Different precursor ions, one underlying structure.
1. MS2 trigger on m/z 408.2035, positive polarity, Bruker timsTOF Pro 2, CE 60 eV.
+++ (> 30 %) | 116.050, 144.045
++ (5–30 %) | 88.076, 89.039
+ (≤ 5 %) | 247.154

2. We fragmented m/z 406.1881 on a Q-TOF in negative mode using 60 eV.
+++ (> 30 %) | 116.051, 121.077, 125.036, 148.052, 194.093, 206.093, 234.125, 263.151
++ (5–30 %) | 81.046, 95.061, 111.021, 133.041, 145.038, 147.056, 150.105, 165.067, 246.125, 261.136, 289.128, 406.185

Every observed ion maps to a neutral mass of 407.1962 from 408.2035 as [M+H]+, 407.1954 from 406.1881 as [M-H]-.
{"formula": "C22H25N5O3", "fragments": "from the [M+H]+ precursor, 144.045 C9H6NO+; 116.050 C8H6N+; 89.039 C7H5+; 88.076 C4H10NO+", "smiles": "Cc1cc(C#N)ccc1C(=O)N1CCCC(c2n[nH]cc2C(=O)N2CCOCC2)C1"}
